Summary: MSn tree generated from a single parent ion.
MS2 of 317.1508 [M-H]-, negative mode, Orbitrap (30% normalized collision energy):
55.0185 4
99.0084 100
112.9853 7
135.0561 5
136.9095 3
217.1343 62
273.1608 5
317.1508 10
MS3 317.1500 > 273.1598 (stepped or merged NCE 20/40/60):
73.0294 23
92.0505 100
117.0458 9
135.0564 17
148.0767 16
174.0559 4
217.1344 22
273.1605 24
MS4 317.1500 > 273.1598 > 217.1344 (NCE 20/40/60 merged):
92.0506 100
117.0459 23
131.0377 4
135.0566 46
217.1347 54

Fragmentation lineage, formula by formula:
C17H21N2O4- -(CO2)-> C16H21N2O2- -(C3H4O)-> C13H17N2O-
1. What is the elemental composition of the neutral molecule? C17H22N2O4
2. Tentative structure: O=C(O)CCC(=O)Nc1ccccc1C(=O)N1CCCCCC1
